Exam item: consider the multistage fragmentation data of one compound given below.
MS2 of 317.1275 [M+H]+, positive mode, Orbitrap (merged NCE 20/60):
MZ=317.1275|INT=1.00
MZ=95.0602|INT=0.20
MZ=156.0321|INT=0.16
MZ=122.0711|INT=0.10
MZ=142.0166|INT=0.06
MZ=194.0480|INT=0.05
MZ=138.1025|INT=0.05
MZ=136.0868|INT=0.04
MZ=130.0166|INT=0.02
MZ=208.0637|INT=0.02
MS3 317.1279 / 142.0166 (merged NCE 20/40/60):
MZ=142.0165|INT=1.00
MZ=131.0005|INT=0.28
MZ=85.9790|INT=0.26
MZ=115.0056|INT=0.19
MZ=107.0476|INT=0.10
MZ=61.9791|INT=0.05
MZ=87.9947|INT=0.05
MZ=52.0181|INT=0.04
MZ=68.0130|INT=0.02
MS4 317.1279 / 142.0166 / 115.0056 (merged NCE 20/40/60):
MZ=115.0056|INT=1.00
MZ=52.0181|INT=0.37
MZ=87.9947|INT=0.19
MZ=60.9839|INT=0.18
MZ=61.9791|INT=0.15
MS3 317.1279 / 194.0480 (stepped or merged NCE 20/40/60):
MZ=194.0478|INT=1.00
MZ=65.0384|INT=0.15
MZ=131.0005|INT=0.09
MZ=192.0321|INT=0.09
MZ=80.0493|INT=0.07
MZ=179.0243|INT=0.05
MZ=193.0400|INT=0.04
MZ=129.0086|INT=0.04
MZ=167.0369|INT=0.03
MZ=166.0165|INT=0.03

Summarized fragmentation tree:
C15H18ClN6+, minus C10H13N3 gives C5H5ClN3+, minus CHN gives C4H4ClN2+
C15H18ClN6+, minus C6H9N3 gives C9H9ClN3+
Question: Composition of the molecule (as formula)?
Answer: C15H17ClN6
Question: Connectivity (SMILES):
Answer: Cc1ccc(N2CC3CN(c4ncc(Cl)cn4)CC3C2)nn1
